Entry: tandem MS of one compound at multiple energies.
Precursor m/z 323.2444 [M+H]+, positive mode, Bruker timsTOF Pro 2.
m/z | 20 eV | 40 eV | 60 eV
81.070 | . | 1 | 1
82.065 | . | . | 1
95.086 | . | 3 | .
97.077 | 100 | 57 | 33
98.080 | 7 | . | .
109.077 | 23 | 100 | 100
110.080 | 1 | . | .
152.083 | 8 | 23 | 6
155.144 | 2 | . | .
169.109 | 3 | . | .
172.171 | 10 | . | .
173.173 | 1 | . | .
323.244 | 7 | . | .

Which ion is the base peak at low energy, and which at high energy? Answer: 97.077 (C5H9N2+) and 109.077 (C6H9N2+), respectively.
Fragments	152.083 C7H10N3O+; 109.077 C6H9N2+; 97.077 C5H9N2+
Formula	C17H30N4O2
Smiles	CCC(CC)C1CC(NC(=O)NCc2cnn(C)c2C)CCO1
Name	3-[(1,5-dimethyl-1H-pyrazol-4-yl)methyl]-1-[2-(pentan-3-yl)oxan-4-yl]urea
